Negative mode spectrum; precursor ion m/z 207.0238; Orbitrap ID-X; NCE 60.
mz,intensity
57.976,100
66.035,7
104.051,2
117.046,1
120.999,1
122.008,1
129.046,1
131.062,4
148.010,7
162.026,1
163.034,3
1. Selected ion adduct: [M-H]-
2. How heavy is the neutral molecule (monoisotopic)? 208.0306
3. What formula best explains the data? C9H8N2O2S
4. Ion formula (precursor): C9H7N2O2S-
5. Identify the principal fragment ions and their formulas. 163.034 C8H7N2S-, 148.010 C7H4N2S-, 66.035 C4H4N-
6. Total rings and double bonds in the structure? 7
7. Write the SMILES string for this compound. Cc1ncsc1-c1c[nH]cc1C(=O)O
8. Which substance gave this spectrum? 4-(4-methyl-1,3-thiazol-5-yl)-1H-pyrrole-3-carboxylic acid
